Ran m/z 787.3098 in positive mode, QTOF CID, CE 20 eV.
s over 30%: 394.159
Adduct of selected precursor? [2M+H]+. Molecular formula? C22H23N3O2S.
